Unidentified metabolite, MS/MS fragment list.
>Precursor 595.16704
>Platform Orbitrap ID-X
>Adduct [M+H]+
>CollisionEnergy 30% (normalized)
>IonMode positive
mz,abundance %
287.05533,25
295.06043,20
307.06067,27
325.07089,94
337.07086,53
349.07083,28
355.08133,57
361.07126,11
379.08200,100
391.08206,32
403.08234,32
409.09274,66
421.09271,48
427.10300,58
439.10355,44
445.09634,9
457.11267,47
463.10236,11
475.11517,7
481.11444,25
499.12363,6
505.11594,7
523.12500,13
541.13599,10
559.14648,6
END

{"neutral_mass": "594.1585", "precursor_ion": "C27H31O15+", "fragments": "457.11267 C23H21O10+; 427.10300 C22H19O9+; 421.09271 C23H17O8+; 409.09274 C22H17O8+; 379.08200 C21H15O7+; 355.08133 C19H15O7+; 337.07086 C19H13O6+; 325.07089 C18H13O6+", "formula": "C27H30O15", "rdbe": "13", "class": "Phenylpropanoids and polyketides > Flavonoids > Flavonoid glycosides", "np_class": "Shikimates and Phenylpropanoids > Flavonoids", "groups": "phenol; alcohol; benzene ring", "smiles": "O=c1cc(-c2ccc(O)cc2)oc2c(C3OC(CO)C(O)C(O)C3O)c(O)c(C3OC(CO)C(O)C(O)C3O)c(O)c12", "name": "Vicenin 2", "reported_from": "Passiflora incarnata, Citrus reticulata, Citrus deliciosa, Vicia faba and others"}
